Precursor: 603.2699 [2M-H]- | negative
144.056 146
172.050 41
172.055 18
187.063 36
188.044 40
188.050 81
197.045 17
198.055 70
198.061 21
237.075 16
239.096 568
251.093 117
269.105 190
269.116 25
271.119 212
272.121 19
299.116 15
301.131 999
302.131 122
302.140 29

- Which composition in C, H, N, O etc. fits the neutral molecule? C15H18N4O3
- Which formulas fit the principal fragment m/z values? 301.131 C15H17N4O3-, 269.105 C14H13N4O2-, 239.096 C13H11N4O-, 187.063 C9H7N4O-, 144.056 C8H6N3-
- Elucidated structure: COC1CC(CO)N(C(=O)c2cccc(-c3ncn[nH]3)c2)C1
- Which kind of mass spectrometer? Bruker timsTOF Pro 2
- Energy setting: 60 eV
- CCS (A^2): 233.8
